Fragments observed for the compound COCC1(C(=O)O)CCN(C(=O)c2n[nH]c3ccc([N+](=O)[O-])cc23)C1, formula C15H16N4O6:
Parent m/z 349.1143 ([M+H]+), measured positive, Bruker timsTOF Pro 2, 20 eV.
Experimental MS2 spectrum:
mz & rel_int \\
349.115 & 100 \\
331.100 & 14 \\
303.110 & 45 \\
302.100 & 10 \\
299.084 & 14 \\
271.091 & 12 \\
190.024 & 49 \\
142.088 & 9 \\
142.083 & 9 \\
113.058 & 12 \\
110.059 & 20 \\
Collision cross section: 178.9
